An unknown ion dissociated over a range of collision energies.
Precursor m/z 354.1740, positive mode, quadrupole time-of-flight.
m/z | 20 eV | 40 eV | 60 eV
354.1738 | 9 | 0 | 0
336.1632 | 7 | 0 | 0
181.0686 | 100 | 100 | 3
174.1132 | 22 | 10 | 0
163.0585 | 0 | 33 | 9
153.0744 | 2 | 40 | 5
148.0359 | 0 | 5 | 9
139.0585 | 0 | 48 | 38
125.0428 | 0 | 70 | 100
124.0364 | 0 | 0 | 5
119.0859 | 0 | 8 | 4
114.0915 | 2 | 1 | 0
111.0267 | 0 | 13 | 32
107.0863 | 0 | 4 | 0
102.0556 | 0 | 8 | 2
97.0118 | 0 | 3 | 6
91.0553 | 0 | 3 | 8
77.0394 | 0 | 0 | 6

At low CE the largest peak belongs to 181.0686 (C10H13OS+); by high CE, 125.0428 (C7H9S+) is largest.
Question: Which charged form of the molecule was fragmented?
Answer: [M+H]+
Question: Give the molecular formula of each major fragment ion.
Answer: 181.0686 C10H13OS+; 174.1132 C8H16NO3+; 163.0585 C10H11S+; 153.0744 C9H13S+; 139.0585 C8H11S+; 125.0428 C7H9S+; 111.0267 C6H7S+
Question: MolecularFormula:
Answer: C18H27NO4S
Question: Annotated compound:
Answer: 3-[4-(2,5-dimethylthiophen-3-yl)-N-(oxan-4-yl)butanamido]propanoic acid
Question: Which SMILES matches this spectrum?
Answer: Cc1cc(CCCC(=O)N(CCC(=O)O)C2CCOCC2)c(C)s1
